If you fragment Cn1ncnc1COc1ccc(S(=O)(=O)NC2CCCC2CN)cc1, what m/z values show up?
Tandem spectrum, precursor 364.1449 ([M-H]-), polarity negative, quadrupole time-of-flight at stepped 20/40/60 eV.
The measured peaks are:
+++ [above 30% of base peak] at m/z 364.1451.
++ [5-30%] at m/z 92.0260 / 93.0338 / 108.0215 / 119.0491 / 155.9880 / 252.0724 / 268.0887.
+ [below 5%] at m/z 107.0354.
